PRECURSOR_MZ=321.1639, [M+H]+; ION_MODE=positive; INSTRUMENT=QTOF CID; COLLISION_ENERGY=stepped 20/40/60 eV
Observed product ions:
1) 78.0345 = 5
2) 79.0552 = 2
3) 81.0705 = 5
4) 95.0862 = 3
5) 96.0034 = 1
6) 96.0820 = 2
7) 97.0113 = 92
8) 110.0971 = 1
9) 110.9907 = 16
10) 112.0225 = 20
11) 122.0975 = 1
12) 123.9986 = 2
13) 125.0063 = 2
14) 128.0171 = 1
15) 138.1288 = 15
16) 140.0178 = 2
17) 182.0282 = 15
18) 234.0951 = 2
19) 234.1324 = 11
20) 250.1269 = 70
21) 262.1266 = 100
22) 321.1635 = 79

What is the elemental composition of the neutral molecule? C17H24N2O2S. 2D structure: CC(=O)NCc1ccc(C(=O)N2CCC(C)C3(CCC3)C2)s1.
